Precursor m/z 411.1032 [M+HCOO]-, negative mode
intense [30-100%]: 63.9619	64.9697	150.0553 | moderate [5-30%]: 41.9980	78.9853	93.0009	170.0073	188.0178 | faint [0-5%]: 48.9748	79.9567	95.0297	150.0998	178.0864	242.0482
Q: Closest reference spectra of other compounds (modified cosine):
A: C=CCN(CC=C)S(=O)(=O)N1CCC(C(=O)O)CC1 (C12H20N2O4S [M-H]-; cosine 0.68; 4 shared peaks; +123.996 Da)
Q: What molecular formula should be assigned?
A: C17H19FN2O4S
Q: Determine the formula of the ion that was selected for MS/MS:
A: C18H20FN2O6S-
Q: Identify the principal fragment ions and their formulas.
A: 95.0297 C6H4F-; 93.0009 C2H5O2S-; 79.9567 O3S-; 78.9853 CH3O2S-; 64.9697 HO2S-; 63.9619 O2S-; 41.9980 CNO-
Q: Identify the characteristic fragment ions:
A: 41.9980 = cyanate
Q: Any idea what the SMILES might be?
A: COc1cccc(C(=O)NCCS(=O)(=O)NCc2ccc(F)cc2)c1
Q: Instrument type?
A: Orbitrap ID-X
Q: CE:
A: 60% (normalized)
